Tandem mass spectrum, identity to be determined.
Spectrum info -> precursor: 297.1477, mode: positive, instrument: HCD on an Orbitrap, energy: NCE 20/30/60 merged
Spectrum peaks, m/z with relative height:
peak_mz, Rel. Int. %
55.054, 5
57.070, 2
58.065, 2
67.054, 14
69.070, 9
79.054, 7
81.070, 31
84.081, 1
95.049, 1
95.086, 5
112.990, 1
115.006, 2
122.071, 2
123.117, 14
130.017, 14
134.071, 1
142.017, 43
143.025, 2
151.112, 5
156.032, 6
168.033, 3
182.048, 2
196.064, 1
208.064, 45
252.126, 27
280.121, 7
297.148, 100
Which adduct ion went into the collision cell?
[M+H]+
What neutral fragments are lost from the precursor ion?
CH3NO (formamide (or NH3 + CO)) to 252.126
Formula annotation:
C14H21ClN4O
Double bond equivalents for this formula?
6
Which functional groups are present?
amide; aniline nitrogen; piperidine; pyrimidine; aryl chloride
Inferred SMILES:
CC(C)(CC1CCCN(c2ncncc2Cl)C1)C(N)=O
